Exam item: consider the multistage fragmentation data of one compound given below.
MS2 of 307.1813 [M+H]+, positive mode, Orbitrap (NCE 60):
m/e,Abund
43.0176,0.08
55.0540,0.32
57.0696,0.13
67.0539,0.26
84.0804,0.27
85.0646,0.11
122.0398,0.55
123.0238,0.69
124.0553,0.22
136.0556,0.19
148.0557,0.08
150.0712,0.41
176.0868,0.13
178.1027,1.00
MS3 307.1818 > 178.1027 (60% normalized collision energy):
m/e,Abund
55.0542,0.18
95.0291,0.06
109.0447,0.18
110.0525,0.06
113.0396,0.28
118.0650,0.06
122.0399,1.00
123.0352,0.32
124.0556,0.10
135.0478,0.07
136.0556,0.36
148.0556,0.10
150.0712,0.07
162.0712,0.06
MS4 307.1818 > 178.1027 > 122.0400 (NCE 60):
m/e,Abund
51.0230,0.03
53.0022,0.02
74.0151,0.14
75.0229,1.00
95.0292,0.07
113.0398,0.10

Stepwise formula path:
C17H24FN2O2+ -(C6H11NO2)-> C11H13FN+ -(C4H8)-> C7H5FN+
1. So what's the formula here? C17H23FN2O2
2. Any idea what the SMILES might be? O=C(NC1CCCN(c2ccccc2F)C1)C1CCOCC1
